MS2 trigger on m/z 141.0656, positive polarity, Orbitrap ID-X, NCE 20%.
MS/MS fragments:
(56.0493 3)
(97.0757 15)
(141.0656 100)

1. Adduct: [M+H]+
2. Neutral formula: C6H8N2O2
3. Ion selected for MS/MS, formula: C6H9N2O2+
4. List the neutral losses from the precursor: CO2 (carbon dioxide) to 97.0757
5. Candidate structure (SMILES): c1(C(=O)O)cnc(C)n1C
